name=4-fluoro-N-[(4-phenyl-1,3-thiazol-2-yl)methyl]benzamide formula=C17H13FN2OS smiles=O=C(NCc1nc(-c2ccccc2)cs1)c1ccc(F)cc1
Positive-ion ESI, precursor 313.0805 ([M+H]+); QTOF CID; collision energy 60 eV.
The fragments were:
**LARGE** 95.0294 [C6H4F+], 123.0244 [C7H4FO+], 134.0189
**MEDIUM** 74.0151 [C6H2+], 75.0227 [C6H3+]
Ion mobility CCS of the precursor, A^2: 172.1
